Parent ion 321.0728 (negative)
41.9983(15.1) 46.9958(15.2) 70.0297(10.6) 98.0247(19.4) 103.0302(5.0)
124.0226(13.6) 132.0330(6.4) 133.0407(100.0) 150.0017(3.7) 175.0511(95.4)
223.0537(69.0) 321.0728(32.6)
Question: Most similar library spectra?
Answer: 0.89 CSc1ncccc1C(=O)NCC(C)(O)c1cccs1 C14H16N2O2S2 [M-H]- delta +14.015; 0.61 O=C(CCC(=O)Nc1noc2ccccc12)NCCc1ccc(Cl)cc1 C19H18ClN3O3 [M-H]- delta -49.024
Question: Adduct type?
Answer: [M-H]-
Question: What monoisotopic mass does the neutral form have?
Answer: 322.0810
Question: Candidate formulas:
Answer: C8H15FN8OS2 (+2.0 ppm), C15H18N2O2S2 (-2.8 ppm), C7H20ClFN6OS2 (-3.7 ppm); 42 CHNOPSFCl formulas within 5 ppm
Question: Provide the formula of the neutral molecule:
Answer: C15H18N2O2S2
Question: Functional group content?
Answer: amide, alcohol, thioether, pyridine, thiophene
Question: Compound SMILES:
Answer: CSc1ncccc1C(=O)NCC(C)(O)Cc1ccsc1
Question: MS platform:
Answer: Orbitrap ID-X, MSn scans merged into one pseudo-MS2
Question: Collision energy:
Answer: NCE 20/30/40/60 merged
